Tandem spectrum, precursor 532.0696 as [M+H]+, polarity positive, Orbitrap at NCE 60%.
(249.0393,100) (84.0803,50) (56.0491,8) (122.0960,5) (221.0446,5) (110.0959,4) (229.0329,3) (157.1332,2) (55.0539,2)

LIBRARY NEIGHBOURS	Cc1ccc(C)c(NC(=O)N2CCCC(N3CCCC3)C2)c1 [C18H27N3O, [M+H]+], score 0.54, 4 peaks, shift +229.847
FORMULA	C21H21F3IN3O2
PRECURSOR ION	C21H22F3IN3O2+
CLASS	Benzoic acids and derivatives
NAME	Cobimetinib
SMILES	O=C(c1ccc(F)c(F)c1Nc1ccc(I)cc1F)N1CC(O)(C2CCCCN2)C1
